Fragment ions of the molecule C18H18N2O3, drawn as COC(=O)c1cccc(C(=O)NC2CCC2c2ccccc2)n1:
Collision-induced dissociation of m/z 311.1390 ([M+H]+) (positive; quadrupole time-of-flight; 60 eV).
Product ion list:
77.039/0.05 <C6H5+>,
78.034/0.03 <C5H4N+>,
91.055/1.00 <C7H7+>,
103.055/0.07 <C8H7+>,
105.070/0.04 <C8H9+>,
115.055/0.21 <C9H7+>,
116.062/0.24 <C9H8+>,
128.062/0.09 <C10H8+>,
129.070/0.08 <C10H9+>,
131.086/0.03 <C10H11+>,
136.040/0.18 <C7H6NO2+>
CCS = 173.9
